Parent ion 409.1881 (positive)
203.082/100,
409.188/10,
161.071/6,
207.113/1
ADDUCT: [M+H]+
CANDIDATE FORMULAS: C22H24N4O4 (+2.6 ppm), C11H26F2N6O8 (+6.9 ppm), C10H21F5N10O2 (+9.6 ppm); 124 CHNOPSFCl formulas within 10 ppm
FORMULA: C22H24N4O4
GROUPS: amide; benzene ring; imidazole
SMILES: CN(C)C(=O)C1CN(C(=O)CCn2c(=O)n(C)c3ccccc32)c2ccccc2O1
INSTRUMENT: Bruker timsTOF Pro 2
COLLISION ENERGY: 20 eV
CCS: 187.2
